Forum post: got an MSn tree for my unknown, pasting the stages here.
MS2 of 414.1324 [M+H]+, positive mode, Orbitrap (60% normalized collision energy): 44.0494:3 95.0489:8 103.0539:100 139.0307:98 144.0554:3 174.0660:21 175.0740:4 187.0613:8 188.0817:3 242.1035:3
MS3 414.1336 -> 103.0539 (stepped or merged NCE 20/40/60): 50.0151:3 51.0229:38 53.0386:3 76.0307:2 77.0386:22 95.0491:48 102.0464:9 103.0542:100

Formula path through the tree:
C20H21ClN5O3+ -(C12H14ClN5O3)-> C8H7+
formula: C20H20ClN5O3
smiles: CC(c1ccccc1Cl)N1CCN(c2cc3nc[nH]c(=O)c3cc2[N+](=O)[O-])CC1
